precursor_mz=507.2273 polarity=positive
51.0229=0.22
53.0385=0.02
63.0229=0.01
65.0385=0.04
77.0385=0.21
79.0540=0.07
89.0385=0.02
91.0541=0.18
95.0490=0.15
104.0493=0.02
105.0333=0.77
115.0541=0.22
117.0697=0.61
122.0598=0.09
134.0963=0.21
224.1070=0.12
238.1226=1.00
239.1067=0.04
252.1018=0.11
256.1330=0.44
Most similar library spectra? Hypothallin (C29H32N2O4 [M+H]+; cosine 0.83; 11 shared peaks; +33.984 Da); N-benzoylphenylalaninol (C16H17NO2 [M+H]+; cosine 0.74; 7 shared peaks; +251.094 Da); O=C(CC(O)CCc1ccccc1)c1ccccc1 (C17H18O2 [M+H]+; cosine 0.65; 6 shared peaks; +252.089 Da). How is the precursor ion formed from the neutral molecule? [M+H]+. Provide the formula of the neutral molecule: C32H30N2O4. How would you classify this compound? Organic acids and derivatives / Carboxylic acids and derivatives. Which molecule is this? Asperphenamate. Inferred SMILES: O=C(NC(COC(=O)C(Cc1ccccc1)NC(=O)c1ccccc1)Cc1ccccc1)c1ccccc1. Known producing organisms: Penicillium spathulatum, Begonia nantoensis, Penicillium megasporum, Penicillium brevicompactum and others. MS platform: Orbitrap ID-X, MSn scans merged into one pseudo-MS2. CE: merged NCE 15/20/40/60.
